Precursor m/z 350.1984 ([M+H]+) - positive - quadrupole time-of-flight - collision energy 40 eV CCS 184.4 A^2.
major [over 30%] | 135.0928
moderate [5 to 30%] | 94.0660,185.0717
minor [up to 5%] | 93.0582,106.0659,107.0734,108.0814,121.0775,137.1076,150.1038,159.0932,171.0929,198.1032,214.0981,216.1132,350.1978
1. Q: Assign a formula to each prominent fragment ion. 214.0981 C12H12N3O+; 198.1032 C12H12N3+; 185.0717 C11H9N2O+; 135.0928 C8H11N2+; 121.0775 C7H9N2+; 94.0660 C6H8N+; 93.0582 C6H7N+
2. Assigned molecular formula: C20H23N5O
3. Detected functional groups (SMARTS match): amide, benzene ring, pyridine, pyrazole
4. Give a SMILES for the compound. Cc1cc(C(=O)N(C)Cc2ccc(N(C)C)nc2)nn1-c1ccccc1
